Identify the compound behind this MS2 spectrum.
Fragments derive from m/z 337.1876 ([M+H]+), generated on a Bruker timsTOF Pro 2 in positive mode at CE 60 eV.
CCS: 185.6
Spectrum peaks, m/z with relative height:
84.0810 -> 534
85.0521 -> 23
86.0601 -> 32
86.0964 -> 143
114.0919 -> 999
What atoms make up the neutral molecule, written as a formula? C16H24N4O4
Substance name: 3-{3-[(3-cyclopropyl-1,2,4-oxadiazol-5-yl)methoxy]azetidine-1-carbonyl}-4-ethylmorpholine
Give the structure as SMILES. CCN1CCOCC1C(=O)N1CC(OCc2nc(C3CC3)no2)C1
